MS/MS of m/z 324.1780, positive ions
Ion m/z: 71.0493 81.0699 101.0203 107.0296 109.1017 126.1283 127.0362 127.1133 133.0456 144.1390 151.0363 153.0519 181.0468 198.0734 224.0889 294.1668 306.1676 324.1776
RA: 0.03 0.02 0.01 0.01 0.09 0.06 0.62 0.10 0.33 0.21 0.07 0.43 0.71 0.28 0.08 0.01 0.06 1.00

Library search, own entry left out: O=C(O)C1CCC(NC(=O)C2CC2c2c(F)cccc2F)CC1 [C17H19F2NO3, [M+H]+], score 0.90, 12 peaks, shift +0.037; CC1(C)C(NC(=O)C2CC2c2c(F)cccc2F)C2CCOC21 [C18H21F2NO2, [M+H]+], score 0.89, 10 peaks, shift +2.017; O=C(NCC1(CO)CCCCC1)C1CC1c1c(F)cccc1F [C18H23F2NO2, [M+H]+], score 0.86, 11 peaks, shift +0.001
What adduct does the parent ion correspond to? [M+H]+
Assigned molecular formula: C18H23F2NO2
Q: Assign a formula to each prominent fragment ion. 224.0889 C12H12F2NO+; 198.0734 C10H10F2NO+; 181.0468 C10H7F2O+; 153.0519 C9H7F2+; 144.1390 C8H18NO+; 127.1133 C8H15O+; 127.0362 C7H5F2+; 109.1017 C8H13+
Contained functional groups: amide, benzene ring, aryl fluoride
Annotation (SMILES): CC(CCC1CCCO1)NC(=O)C1CC1c1c(F)cccc1F
Which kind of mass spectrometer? Bruker timsTOF Pro 2
CE: stepped 20/40/60 eV
CCS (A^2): 178.0
